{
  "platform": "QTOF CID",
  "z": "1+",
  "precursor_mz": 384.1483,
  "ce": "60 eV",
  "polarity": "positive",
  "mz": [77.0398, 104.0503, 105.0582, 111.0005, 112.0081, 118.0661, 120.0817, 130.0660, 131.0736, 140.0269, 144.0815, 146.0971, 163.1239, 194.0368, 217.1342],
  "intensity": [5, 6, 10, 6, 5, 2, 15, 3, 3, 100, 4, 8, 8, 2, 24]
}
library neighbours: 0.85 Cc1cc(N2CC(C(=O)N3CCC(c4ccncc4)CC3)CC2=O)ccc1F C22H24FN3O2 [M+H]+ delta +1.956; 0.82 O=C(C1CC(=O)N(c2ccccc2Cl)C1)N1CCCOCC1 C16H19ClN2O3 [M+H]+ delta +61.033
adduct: [M+H]+
neutral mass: 383.1401
formula: C21H22ClN3O2
smiles: O=C(C1CC(=O)N(c2ccc(Cl)cc2)C1)N1CCC(c2ccncc2)CC1
name: 1-(4-chlorophenyl)-4-[4-(pyridin-4-yl)piperidine-1-carbonyl]pyrrolidin-2-one
